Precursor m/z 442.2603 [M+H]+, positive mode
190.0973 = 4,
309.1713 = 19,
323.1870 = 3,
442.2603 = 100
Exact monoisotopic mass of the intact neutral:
441.2529
Formula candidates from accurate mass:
C27H31N5O (+0.4 ppm), C20H41Cl2N3O3 (+1.2 ppm), C22H31F4N5 (+3.3 ppm), C25H36N3O2P (-3.4 ppm), C18H39N3O7S (+4.9 ppm); 35 CHNOPSFCl formulas within 5 ppm
So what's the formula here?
C27H31N5O
Tentative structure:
O=C(NCCN1CCc2ccccc2C1)c1ccnc(N2CCNC(c3ccccc3)C2)c1
Name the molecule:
2-(3-PHENYLPIPERAZIN-1-YL)-N-[2-(1,2,3,4-TETRAHYDROISOQUINOLIN-2-YL)ETHYL]PYRIDINE-4-CARBOXAMIDE
MS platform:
Orbitrap ID-X
Which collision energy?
20% (normalized)
